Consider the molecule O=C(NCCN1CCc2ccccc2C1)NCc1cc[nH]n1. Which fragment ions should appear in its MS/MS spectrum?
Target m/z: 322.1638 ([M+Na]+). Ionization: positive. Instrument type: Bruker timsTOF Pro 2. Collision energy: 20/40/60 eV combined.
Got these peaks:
322.1658:100[C16H21N5NaO+] 199.1201:99[C11H16N2Na+] 196.0374:7 126.0338:5 193.0585:5 81.0679:5 259.1383:5 133.0868:4 201.1199:4 237.0364:4 168.0809:4 179.0879:3
CCS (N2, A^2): 167.0
